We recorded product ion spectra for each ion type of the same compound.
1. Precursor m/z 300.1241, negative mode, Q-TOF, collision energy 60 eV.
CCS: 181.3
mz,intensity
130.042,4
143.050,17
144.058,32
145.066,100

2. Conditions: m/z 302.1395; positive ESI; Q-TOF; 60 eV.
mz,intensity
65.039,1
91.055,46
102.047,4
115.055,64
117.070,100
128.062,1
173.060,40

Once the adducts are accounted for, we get 301.1314 from 300.1241 as [M-H]-, 301.1322 from 302.1395 as [M+H]+.
What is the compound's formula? C17H19NO4
Exercise: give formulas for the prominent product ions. from the [M-H]- precursor, 145.066 C10H9O-, 144.058 C10H8O-, 143.050 C10H7O-, 130.042 C9H6O-
Putative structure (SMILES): O=C(O)C1CCCN(C(=O)c2cc3cc(C)c(C)cc3o2)C1
